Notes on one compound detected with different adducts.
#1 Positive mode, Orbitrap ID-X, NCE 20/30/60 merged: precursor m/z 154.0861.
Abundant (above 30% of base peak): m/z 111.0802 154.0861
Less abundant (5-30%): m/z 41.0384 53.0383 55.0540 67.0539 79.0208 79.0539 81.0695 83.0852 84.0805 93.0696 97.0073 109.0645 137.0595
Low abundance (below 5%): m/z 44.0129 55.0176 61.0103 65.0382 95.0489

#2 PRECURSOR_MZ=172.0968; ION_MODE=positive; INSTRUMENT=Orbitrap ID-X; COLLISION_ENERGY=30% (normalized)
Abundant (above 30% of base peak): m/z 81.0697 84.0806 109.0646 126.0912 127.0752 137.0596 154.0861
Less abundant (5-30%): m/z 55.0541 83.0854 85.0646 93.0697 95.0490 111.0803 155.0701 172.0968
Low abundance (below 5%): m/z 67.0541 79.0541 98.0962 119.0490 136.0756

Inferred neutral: 171.0894 from 154.0861 as [M+H-H2O]+; 171.0895 from 172.0968 as [M+H]+
Q: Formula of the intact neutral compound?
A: C8H13NO3
Q: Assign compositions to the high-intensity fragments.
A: from the [M+H-H2O]+ precursor, 111.0802 C7H11O+, 109.0645 C7H9O+, 84.0805 C5H10N+, 81.0695 C6H9+, 55.0540 C4H7+
Q: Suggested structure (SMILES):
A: CC1(CCC(=O)O)CCC(=O)N1
